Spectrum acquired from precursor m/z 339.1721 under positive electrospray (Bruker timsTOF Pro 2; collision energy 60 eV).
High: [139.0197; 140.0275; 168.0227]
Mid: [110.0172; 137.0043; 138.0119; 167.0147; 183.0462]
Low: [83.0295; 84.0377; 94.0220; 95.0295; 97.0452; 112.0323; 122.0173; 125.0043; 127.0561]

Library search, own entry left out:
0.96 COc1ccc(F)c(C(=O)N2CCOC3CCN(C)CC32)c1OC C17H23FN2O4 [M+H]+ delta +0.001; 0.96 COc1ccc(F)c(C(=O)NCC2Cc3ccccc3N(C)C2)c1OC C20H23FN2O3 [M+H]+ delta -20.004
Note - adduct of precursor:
[M+H]+
Which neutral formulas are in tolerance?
C17H23FN2O4 (+1.9 ppm), C10H20F2N8O3 (+6.4 ppm), C8H22F4N8S (+7.1 ppm), C13H19FN8O2 (+9.8 ppm); 44 CHNOPSFCl formulas within 10 ppm
Anyone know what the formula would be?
C17H23FN2O4
Which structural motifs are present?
amide, methoxy, tertiary amine, benzene ring, piperidine, morpholine, aryl fluoride
Top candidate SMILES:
c1cc(OC)c(OC)c(C(=O)N2CCC3OCCN(C)C3C2)c1F
Compound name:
6-(6-fluoro-2,3-dimethoxybenzoyl)-4-methyl-octahydro-2H-pyrido[4,3-b][1,4]oxazine
